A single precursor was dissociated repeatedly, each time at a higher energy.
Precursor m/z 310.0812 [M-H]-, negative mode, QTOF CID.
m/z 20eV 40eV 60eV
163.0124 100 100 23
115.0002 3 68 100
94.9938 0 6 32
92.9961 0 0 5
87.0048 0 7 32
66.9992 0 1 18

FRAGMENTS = 163.0124 C5H2F3N2O-
FORMULA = C14H12F3N3O2
SMILES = O=C(CCn1nc(C(F)(F)F)ccc1=O)Nc1ccccc1
